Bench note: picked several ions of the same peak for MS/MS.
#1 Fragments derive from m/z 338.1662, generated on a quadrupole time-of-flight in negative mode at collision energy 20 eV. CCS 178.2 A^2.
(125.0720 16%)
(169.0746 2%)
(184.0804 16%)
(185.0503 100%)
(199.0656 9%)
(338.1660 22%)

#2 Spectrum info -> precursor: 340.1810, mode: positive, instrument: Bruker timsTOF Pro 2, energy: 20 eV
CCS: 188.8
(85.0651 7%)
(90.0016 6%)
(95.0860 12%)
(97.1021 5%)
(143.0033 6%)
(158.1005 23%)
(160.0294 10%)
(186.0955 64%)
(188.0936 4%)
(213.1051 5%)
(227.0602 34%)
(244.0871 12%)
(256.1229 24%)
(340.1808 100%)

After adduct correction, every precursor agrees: 339.1735 from 338.1662 as [M-H]-; 339.1737 from 340.1810 as [M+H]+.
FORMULA: C15H25N5O2S
FRAGMENTS: from the [M-H]- precursor, 199.0656 C7H11N4OS-, 185.0503 C6H9N4OS-, 184.0804 C9H14NOS-
SMILES: CC1CCC(NC(=O)CSc2nnnn2C2CCOCC2)CC1
